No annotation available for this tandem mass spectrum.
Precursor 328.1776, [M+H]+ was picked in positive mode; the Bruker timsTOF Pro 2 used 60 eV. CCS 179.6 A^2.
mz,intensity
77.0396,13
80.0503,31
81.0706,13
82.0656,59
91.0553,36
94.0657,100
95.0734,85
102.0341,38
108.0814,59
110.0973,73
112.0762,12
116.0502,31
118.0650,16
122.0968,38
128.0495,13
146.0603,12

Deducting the [M+H]+ adduct from the precursor gives 328.1776 - 1.0073 = 327.1703 Da.
Formula: C17H21N5O2, +2.4 ppm, RDBE 10 (one of 31 candidates at 10 ppm).
Product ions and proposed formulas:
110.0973 C7H12N+, loss of C10H10N4O2
108.0814 C7H10N+, loss of C10H12N4O2
95.0734 C6H9N+, loss of C11H13N4O2
94.0657 C6H8N+, loss of C11H14N4O2
82.0656 C5H8N+, loss of C12H14N4O2
This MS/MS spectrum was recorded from N#Cc1ccc(OCCN2CCCC(O)(Cn3ccnn3)C2)cc1, which has the formula C17H21N5O2.
